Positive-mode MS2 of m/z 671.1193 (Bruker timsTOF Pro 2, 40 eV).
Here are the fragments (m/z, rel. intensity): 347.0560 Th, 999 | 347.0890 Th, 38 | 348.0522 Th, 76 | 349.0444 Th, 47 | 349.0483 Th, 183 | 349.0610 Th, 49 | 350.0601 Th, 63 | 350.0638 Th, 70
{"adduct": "[2M+Na]+", "formula": "C13H13ClF4N2O"}
